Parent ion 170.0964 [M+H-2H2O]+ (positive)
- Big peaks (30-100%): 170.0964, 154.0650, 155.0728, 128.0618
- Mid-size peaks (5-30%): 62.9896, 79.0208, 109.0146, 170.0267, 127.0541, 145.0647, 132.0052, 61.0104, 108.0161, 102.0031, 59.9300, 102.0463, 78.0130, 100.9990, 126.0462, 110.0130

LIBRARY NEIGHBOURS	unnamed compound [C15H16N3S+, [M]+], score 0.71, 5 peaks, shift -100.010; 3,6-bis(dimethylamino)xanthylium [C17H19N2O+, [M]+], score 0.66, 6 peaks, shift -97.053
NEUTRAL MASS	205.1103
CANDIDATE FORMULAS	C12H15NO2 (-0.1 ppm), C5H15N7S (-3.5 ppm), C7H16ClN5 (+4.0 ppm)
FORMULA	C12H15NO2
PRECURSOR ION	C12H12N+
SMILES	Cc1ccc(N2CCCC2)c(C(=O)O)c1
NAME	5-methyl-2-(pyrrolidin-1-yl)benzoic acid
INSTRUMENT	Orbitrap ID-X, MSn scans merged into one pseudo-MS2
COLLISION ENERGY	stepped or merged NCE 20/40/45/60
